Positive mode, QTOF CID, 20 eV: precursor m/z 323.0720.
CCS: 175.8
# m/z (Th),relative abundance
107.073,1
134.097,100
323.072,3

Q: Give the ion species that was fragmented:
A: [M+H]+
Q: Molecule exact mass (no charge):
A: 322.0640
Q: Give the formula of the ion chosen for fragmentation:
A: C16H17Cl2N2O+
Q: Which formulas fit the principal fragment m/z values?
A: 134.097 C9H12N+
Q: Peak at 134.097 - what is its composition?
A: C9H12N+
Q: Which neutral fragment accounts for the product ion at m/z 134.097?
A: C7H5Cl2NO
Q: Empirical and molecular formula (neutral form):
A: C16H16Cl2N2O
Q: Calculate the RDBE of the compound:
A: 9
Q: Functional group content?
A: amide, aniline nitrogen, benzene ring, aryl chloride
Q: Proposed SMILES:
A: CC(C(=O)Nc1ccc(Cl)cc1Cl)N(C)c1ccccc1
Q: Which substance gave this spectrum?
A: N-(2,4-dichlorophenyl)-2-[methyl(phenyl)amino]propanamide
